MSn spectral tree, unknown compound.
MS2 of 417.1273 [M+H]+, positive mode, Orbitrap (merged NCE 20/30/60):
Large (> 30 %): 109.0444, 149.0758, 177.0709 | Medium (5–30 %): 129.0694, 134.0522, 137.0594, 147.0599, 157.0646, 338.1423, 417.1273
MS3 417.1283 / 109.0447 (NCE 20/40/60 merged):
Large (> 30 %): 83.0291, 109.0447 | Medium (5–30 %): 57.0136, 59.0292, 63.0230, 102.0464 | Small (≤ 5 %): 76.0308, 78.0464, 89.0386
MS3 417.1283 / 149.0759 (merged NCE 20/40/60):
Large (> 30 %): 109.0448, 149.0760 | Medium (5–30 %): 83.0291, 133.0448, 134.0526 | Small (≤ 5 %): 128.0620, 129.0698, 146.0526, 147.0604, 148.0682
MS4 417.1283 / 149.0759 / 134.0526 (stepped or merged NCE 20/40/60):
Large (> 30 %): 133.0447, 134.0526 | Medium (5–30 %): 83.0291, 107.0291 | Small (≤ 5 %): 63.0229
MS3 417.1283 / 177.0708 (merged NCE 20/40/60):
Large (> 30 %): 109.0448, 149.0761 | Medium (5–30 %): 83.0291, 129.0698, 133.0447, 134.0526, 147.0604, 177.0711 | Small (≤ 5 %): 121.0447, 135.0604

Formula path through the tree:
C21H22FN2O4S+, minus C14H16N2O4S gives C7H6F+
C21H22FN2O4S+, minus C11H12N2O4S gives C10H10F+, minus CH3 gives C9H7F+
FORMULA	C21H21FN2O4S
SMILES	O=S(C)(=O)c1ccc(Cc2noc(C3(Cc4ccccc4F)CC3)n2)cc1OC
